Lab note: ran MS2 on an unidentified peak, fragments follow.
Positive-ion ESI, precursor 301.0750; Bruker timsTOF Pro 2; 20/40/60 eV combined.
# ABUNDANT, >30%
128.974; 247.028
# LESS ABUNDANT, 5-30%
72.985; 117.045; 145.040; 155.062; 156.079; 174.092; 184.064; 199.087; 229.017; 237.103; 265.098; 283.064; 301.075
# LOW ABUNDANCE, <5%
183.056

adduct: [M+H]+
neutral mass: 300.0666
precursor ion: C16H14ClN2O2+
fragments: 265.098 C16H13N2O2+, 247.028 C12H8ClN2O2+, 229.017 C12H6ClN2O+, 128.974 C5H2ClO2+, 72.985 C3H2Cl+
neutral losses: ClH (hydrogen chloride) to 265.098
formula: C16H13ClN2O2
rdbe: 11
groups: amide, nitrile, benzene ring, furan, aryl chloride
smiles: N#Cc1ccccc1N(C(=O)c1ccc(Cl)o1)C1CCC1
name: 5-chloro-N-(2-cyanophenyl)-N-cyclobutylfuran-2-carboxamide
